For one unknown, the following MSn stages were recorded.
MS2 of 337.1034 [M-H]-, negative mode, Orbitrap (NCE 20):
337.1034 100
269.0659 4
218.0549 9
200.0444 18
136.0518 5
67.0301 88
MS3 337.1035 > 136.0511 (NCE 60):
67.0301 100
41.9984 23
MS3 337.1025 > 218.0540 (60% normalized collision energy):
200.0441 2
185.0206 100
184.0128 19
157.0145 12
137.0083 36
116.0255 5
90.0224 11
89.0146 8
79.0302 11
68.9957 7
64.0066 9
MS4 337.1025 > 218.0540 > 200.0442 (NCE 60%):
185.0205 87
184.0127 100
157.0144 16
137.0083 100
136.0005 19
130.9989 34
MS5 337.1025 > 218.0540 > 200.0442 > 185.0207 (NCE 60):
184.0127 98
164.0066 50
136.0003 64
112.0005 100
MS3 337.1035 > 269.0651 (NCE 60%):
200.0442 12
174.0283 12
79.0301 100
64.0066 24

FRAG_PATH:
C14H12F3N6O- -(C8H6F3N3)-> C6H6N3O-
C14H12F3N6O- -(C3H4N2)-> C11H8F3N4O-
{"formula": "C14H13F3N6O", "smiles": "Cn1nc(C(F)(F)F)c2cc(C(=O)NCCn3cccn3)cnc21"}
